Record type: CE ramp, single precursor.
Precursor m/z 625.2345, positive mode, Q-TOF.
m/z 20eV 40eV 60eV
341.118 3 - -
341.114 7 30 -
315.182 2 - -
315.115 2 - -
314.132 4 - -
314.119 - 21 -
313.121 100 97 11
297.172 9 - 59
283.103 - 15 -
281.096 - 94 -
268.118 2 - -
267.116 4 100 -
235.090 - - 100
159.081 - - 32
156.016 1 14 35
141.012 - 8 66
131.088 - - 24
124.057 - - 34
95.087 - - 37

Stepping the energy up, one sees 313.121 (C14H21N2O4S+) lose its lead to 235.090 (C12H15N2OS+).
{"adduct": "[2M+H]+", "formula": "C14H20N2O4S", "smiles": "C1CCCC(NC(=O)c2scnc2COC)(C(=O)O)CC1"}
